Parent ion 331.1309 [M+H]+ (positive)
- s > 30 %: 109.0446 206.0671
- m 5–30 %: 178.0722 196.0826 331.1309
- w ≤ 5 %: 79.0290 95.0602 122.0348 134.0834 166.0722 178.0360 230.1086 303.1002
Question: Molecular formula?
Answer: C15H15FN6O2
Question: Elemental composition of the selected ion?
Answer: C15H16FN6O2+
Question: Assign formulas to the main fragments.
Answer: 206.0671 C8H8N5O2+, 178.0722 C7H8N5O+, 109.0446 C7H6F+
Question: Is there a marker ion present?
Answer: 109.0446 = fluorobenzyl
Question: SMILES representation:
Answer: CCn1nnc2c(=O)n(CC(=O)NCc3ccc(F)cc3)cnc21
Question: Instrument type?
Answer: Orbitrap ID-X
Question: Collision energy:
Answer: 30% (normalized)
